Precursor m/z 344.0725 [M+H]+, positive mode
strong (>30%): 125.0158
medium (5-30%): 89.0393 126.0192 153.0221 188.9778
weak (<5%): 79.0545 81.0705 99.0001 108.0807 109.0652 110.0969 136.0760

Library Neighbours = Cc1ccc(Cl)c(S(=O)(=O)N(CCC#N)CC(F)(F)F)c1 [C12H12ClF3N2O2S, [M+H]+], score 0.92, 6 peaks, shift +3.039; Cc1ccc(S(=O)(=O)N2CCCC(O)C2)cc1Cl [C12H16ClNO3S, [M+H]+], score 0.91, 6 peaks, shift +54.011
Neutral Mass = 343.0645
Formula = C15H18ClNO4S
Diagnostic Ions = 125.0158 = chlorobenzyl
Rdbe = 7
Smiles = Cc1cc(S(=O)(=O)N2CC(C(=O)O)C(C3CC3)C2)ccc1Cl
Instrument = Bruker timsTOF Pro 2
Collision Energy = 40 eV
Ccs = 174.9
